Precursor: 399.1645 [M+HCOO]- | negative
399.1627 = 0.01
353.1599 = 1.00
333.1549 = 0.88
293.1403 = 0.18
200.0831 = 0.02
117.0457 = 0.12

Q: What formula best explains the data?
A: C17H21F3N4O
Q: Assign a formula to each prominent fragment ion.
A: 353.1599 C17H20F3N4O-; 293.1403 C17H17N4O-; 117.0457 C7H5N2-
Q: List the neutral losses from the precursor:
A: CH2O2 (formic acid from the adduct) to 353.1599
Q: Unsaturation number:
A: 8
Q: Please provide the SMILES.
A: O=C(NCCCn1cnc2ccccc21)N1CCCC(C(F)(F)F)C1
Q: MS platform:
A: Bruker timsTOF Pro 2
Q: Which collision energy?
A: 20 eV
Q: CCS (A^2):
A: 192.3
